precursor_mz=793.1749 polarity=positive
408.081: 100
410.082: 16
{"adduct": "[2M+Na]+", "formula": "C19H19N3O2S2", "fragments": "408.081 C19H19N3NaO2S2+", "rdbe": "12", "instrument": "Bruker timsTOF Pro 2", "collision_energy": "60 eV", "ccs": "270.4"}
